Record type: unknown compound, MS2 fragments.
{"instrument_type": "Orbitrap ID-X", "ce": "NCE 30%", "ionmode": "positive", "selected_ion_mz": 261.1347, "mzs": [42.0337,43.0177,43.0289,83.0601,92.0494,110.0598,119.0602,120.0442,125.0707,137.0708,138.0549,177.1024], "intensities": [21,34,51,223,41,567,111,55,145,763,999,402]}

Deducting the [M+H]+ adduct from the precursor gives 261.1347 - 1.0073 = 260.1274 Da.
Q: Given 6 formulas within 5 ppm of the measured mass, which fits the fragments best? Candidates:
C13H16N4O2 +0.4 ppm, 100%
C10H20ClF3N2 +2.7 ppm, 2%
C8H17ClN8 +3.7 ppm, 46%
C10H17FN4O3 -4.0 ppm, 83%
C13H16N4O2 is favoured by the fragmentation data (+0.4 ppm; RDBE 8).
Assign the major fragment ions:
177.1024 C10H13N2O+, loss of C3H4N2O
137.0708 C7H9N2O+, loss of C6H8N2O
125.0707 C6H9N2O+, loss of C7H8N2O
120.0442 C7H6NO+, loss of C6H11N3O
119.0602 C7H7N2+, loss of C6H10N2O2
110.0598 C6H8NO+, loss of C7H9N3O
92.0494 C6H6N+, loss of C7H11N3O2
83.0601 C4H7N2+, loss of C9H10N2O2
43.0289 CH3N2+, loss of C12H14N2O2
Putative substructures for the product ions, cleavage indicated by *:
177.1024 *C(C)(C)NC(=O)c1cccc(C)n1
137.0708 *NC(=O)c1cccc(C)n1
125.0707 *C(C)(C)c1noc(C)n1
120.0442 *C(=O)c1cccc(C)n1
The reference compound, Cc1cccc(C(=O)NC(C)(C)c2noc(C)n2)n1, has the formula C13H16N4O2.
